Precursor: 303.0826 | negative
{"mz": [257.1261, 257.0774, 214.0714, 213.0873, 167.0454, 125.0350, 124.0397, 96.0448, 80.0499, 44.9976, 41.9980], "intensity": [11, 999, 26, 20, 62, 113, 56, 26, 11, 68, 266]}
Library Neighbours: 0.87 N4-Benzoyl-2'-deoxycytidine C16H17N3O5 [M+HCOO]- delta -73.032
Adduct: [M+HCOO]-
Formula: C10H14N2O6
Fragments: 257.0774 C10H13N2O6-, 167.0454 C7H7N2O3-, 125.0350 C5H5N2O2-, 124.0397 C6H6NO2-, 41.9980 CNO-
Neutral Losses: CH2O2 (formic acid from the adduct) to 257.0774
Class: Pyrimidine nucleosides
Smiles: OC1C(CO)OC(n2cc(C)c(=O)[nH]c2=O)C1O
Name: 5-Methyluridine
Reported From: Ctenodiscus crispatus
Instrument: Orbitrap ID-X
Collision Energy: stepped or merged NCE 15/20/60
